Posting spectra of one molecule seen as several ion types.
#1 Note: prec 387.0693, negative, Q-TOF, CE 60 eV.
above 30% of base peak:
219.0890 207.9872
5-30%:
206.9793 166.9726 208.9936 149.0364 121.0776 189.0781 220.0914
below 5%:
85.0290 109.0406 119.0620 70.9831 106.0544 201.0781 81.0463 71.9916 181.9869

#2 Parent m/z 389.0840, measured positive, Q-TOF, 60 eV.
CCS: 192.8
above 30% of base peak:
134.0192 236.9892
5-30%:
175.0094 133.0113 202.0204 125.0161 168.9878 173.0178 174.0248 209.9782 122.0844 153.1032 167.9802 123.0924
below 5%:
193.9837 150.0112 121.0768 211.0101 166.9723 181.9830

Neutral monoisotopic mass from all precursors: 388.0766 from 387.0693 as [M-H]-, 388.0767 from 389.0840 as [M+H]+.
{"formula": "C18H17ClN4O2S", "fragments": "from the [M+H]+ precursor, 236.9892 C10H6ClN2OS+; 174.0248 C9H6N2S+; 153.1032 C8H13N2O+; 125.0161 C5H5N2S+; 122.0844 C7H10N2+", "smiles": "Cn1nccc1C1OCCC1C(=O)Nc1nc(-c2ccc(Cl)cc2)cs1"}
